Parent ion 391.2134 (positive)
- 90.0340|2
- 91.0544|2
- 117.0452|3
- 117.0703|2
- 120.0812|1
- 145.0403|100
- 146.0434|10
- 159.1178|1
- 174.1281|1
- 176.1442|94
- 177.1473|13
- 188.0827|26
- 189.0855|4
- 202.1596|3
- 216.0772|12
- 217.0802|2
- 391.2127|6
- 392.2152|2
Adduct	[M+H]+
Formula	C23H26N4O2
Fragments	216.0772 C11H10N3O2+, 202.1596 C14H20N+, 188.0827 C10H10N3O+, 176.1442 C12H18N+, 145.0403 C8H5N2O+
Smiles	CC(NC(=O)c1[nH]nc2ccccc12)C(=O)N1CC(c2ccccc2)C(C)(C)C1
Instrument	Bruker timsTOF Pro 2
Collision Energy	20/40/60 eV combined
Ccs	203.1
